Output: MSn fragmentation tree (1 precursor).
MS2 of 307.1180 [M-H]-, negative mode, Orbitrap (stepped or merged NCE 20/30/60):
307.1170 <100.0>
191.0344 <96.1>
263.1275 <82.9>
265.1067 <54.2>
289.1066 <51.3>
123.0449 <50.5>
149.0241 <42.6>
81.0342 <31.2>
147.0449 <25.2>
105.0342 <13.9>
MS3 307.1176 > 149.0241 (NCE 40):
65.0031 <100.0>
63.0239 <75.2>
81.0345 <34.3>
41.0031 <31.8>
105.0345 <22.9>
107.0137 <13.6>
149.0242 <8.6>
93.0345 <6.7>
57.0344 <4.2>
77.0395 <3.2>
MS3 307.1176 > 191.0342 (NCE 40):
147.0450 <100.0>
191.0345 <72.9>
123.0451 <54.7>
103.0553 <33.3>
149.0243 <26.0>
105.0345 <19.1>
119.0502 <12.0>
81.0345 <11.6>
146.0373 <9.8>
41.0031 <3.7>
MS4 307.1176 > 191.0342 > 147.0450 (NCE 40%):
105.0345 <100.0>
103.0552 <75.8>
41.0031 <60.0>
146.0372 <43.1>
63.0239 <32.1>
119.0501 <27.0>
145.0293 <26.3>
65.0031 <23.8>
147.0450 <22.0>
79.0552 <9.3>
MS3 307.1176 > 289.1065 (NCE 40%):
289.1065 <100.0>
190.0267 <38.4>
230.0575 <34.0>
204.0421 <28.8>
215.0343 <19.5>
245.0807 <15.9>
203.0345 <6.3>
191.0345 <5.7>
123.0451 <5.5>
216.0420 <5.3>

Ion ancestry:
C16H19O6- -(H2O)-> C16H17O5-
formula	C16H20O6
class	Macrolides and analogues
smiles	CC1CCCC(O)CC(=O)c2c(O)cc(O)cc2CC(=O)O1
reported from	Penicillium citreonigrum, Alternaria tomato and others
